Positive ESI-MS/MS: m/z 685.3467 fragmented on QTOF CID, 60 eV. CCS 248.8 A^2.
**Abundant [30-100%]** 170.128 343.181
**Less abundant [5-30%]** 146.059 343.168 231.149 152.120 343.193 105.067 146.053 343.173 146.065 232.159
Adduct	[2M+H]+
Formula	C18H22N4O3
Smiles	O=C1CC(C(=O)N2CCC(N3CCNC3=O)CC2)c2ccccc2N1
